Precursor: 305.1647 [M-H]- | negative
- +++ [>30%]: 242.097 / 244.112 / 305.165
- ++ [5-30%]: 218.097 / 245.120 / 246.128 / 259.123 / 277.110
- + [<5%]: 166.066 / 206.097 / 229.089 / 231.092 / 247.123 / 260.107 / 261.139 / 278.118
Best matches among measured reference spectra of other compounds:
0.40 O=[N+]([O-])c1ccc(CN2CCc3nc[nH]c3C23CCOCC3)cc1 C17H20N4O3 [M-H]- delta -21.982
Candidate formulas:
C15H22F4N2 (+0.2 ppm), C12H26N4O3S (-1.9 ppm), C20H22N2O (-4.0 ppm), C12H24ClFN6 (-5.0 ppm); 9 CHNOPSFCl formulas within 5 ppm
Identify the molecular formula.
C20H22N2O
Best-matching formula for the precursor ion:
C20H21N2O-
Peak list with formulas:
246.128 C18H16N-, 244.112 C18H14N-, 242.097 C18H12N-
Unsaturation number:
11
So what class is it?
Indoles and derivatives / Carbazoles
Which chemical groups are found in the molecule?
alcohol, secondary amine, benzene ring, indole
Enter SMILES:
OCCNC1CCCc2c1[nH]c1ccc(-c3ccccc3)cc21
Name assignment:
CASIN
MS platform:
Orbitrap ID-X, MSn scans merged into one pseudo-MS2
Which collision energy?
stepped or merged NCE 20/40/45/60
